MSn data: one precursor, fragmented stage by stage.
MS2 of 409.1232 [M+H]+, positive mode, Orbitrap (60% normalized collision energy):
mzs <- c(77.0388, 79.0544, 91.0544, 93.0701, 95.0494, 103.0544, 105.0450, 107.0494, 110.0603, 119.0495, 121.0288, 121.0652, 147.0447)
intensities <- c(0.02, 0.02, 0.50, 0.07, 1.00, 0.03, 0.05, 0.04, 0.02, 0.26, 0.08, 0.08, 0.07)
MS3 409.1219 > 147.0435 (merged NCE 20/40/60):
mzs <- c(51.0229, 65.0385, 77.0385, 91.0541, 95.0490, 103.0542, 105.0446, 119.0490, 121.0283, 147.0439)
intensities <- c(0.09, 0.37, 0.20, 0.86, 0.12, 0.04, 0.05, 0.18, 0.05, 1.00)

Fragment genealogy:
C22H21N2O4S+ -(C13H14N2O2S)-> C9H7O2+
FORMULA: C22H20N2O4S
SMILES: O=C(NC(=S)Nc1ccccc1O)c1ccccc1OCCOc1ccccc1
